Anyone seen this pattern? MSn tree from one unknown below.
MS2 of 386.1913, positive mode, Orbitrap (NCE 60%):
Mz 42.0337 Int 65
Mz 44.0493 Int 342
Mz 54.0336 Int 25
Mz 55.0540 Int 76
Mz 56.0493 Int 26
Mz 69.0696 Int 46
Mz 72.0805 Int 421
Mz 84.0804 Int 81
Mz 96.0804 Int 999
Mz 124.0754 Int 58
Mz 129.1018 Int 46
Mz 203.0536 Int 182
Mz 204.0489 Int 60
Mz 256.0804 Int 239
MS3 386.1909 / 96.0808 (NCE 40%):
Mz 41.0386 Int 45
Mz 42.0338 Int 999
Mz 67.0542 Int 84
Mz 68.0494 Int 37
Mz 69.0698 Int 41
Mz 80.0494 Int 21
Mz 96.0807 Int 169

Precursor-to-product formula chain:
C16H23F3N7O+, minus C10H13F3N6O gives C6H10N+
adduct	[M+H]+
formula	C16H22F3N7O
smiles	c1(C(F)(F)F)cc(NC2CCN(CC(=O)NCCC)CC2)n2ncnc2n1
